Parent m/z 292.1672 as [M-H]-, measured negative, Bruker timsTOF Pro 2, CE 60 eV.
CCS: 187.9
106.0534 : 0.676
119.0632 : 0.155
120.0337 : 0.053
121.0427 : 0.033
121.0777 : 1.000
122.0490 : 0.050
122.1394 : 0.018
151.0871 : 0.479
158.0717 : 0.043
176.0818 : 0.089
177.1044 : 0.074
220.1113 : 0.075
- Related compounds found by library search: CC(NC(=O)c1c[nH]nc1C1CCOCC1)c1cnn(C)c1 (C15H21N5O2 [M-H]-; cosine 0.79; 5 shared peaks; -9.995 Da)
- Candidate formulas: C15H23N3O3 (+1.8 ppm), C13H28NO4P (-3.8 ppm), C14H28ClNO3 (-4.4 ppm); 13 CHNOPSFCl formulas within 10 ppm
- Provide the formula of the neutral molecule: C15H23N3O3
- Report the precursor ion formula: C15H22N3O3-
- SMILES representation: c1(C2CCOCC2)n[nH]cc1C(=O)NC(CO)CC=CC
